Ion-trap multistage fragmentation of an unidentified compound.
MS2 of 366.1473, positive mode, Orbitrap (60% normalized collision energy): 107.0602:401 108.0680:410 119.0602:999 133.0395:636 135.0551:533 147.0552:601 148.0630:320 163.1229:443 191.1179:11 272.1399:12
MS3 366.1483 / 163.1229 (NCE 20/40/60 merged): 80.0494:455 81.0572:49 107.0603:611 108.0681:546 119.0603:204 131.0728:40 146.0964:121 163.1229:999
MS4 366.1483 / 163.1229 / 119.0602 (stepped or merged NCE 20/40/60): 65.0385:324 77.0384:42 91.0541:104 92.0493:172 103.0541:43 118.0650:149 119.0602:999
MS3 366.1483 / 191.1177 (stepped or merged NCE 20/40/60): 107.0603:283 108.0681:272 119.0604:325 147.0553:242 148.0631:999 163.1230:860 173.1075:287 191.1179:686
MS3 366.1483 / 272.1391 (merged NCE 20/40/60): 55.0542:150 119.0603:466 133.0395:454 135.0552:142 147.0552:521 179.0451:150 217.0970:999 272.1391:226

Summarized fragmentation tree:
C17H24N3O4S+, minus C7H9NO4S gives C10H15N2+, minus C3H8 gives C7H7N2+
C17H24N3O4S+, minus C6H9NO3S gives C11H15N2O+
C17H24N3O4S+, minus C2H6O2S gives C15H18N3O2+
1. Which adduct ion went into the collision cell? [M+H]+
2. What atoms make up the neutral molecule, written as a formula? C17H23N3O4S
3. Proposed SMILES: CSCCC(NC(=O)N1c2ccccc2NC(=O)C1C(C)C)C(=O)O
